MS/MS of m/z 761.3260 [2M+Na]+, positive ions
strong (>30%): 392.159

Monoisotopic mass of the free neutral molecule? 369.1689. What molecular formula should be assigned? C20H23N3O4. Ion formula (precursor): C40H46N6NaO8+. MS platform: Bruker timsTOF Pro 2. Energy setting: 20/40/60 eV combined. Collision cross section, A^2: 262.8.
